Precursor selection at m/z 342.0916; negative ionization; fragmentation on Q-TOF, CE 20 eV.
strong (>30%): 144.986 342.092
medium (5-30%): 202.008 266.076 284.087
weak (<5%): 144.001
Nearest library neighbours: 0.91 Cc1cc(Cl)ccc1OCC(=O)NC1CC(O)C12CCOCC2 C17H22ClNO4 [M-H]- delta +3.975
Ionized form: [M-H]-
From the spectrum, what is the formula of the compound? C16H19ClFNO4
What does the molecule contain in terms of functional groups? amide; alcohol; benzene ring; aryl fluoride; aryl chloride
Structure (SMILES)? c1(OCC(=O)NC2CC(O)C23CCOCC3)ccc(Cl)c(F)c1
